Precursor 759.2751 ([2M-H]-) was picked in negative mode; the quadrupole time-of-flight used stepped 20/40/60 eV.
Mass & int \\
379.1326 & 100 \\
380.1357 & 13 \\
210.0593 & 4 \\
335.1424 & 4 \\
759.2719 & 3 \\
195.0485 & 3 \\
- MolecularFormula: C18H24N2O5S
- Note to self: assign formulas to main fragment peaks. 210.0593 C10H12NO2S-
- Total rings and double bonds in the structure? 8
- Structure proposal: c1cc2c(cc1S(=O)(=O)N1CCC(C(=O)NCC(=O)O)CC1)CCCC2
